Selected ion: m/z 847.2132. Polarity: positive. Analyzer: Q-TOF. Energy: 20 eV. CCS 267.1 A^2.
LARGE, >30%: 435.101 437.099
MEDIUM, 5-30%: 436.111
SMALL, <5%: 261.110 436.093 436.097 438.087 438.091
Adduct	[2M+Na]+
Formula	C21H18ClFN4O2
Precursor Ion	C42H36Cl2F2N8NaO4+
